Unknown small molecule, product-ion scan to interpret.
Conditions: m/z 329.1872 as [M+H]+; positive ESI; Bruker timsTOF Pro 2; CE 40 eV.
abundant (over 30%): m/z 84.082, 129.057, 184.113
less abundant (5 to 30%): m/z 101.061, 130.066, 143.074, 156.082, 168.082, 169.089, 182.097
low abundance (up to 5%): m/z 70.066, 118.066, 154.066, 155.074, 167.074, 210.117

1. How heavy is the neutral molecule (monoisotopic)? 328.1787
2. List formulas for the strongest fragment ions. 184.113 C13H14N+, 129.057 C6H9O3+, 84.082 C5H10N+
3. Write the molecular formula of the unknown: C19H24N2O3
4. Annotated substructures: ester, amide, methoxy, benzene ring, indole, piperidine
5. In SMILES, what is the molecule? c12ccccc1cc(C1CCCCN1C(=O)C(C)CC(=O)OC)[nH]2
6. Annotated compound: methyl 4-[2-(1H-indol-2-yl)piperidin-1-yl]-3-methyl-4-oxobutanoate
